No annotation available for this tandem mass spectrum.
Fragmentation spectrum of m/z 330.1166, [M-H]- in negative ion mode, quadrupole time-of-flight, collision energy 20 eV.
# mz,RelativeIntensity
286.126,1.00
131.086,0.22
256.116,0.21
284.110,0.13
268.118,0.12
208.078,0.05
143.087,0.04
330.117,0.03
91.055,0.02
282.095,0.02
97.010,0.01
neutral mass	331.1242
precursor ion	C18H20NO3S-
fragments	286.126 C17H20NOS-, 256.116 C16H18NS-, 131.086 C10H11-
neutral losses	CO2 (carbon dioxide) to 286.126
formula	C18H21NO3S
rdbe	9
groups	carboxylic acid, alcohol, tertiary amine, benzene ring, piperidine, thiophene
smiles	C1(CO)CN(Cc2csc(C(=O)O)c2)CCC1c1ccccc1
name	rac-4-{[(3R,4R)-3-(hydroxymethyl)-4-phenylpiperidin-1-yl]methyl}thiophene-2-carboxylic acid
